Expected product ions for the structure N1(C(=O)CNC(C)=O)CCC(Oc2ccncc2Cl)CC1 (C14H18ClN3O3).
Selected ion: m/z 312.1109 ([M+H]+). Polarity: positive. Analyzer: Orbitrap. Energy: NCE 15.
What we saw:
Tall (30-100%): 84.0804 [C5H10N+] 130.0050 [C5H5ClNO+] | Medium (5-30%): 183.1127 [C9H15N2O2+] | Short (0-5%): 213.0790 [C10H14ClN2O+] 312.1116 [C14H19ClN3O3+]
